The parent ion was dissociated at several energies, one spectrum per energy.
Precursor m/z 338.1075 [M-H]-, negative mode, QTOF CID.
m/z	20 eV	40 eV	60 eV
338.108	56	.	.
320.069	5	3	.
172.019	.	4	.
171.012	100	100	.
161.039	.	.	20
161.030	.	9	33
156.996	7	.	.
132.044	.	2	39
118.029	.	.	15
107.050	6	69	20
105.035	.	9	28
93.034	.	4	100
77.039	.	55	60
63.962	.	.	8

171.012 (C7H7O3S-) is most intense at low collision energy but is overtaken by 93.034 (C6H5O-) at high collision energy.
fragments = 171.012 C7H7O3S-, 107.050 C7H7O-, 105.035 C7H5O-, 93.034 C6H5O-, 77.039 C6H5-
formula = C16H21NO5S
smiles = O=S(=O)(c1ccccc1OC)N1C(C(=O)O)CC2CCCCC21
name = (2S,3aS,7aS)-1-(2-methoxybenzenesulfonyl)-octahydro-1H-indole-2-carboxylic acid
